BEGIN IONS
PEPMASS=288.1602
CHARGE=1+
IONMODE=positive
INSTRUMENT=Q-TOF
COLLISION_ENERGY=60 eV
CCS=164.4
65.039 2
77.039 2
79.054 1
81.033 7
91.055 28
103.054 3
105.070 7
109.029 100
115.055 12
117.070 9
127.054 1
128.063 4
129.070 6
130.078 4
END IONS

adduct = [M+H]+
formula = C17H21NO3
smiles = Cc1ccoc1C(=O)NCC(C)(CO)Cc1ccccc1
